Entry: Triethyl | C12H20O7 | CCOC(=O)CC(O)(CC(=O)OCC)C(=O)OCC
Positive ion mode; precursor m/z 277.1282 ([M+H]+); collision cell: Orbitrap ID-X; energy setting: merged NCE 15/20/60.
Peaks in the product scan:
30-100%	157.0493 [C7H9O4+]
5-30%	43.0176 [C2H3O+] 68.9967 [C3HO2+] 111.0072 [C5H3O3+] 133.0492 [C5H9O4+] 203.0915 [C9H15O5+]
0-5%	105.0179 129.0179 [C5H5O4+] 139.0022 [C6H3O4+] 185.0443 [C8H9O5+]
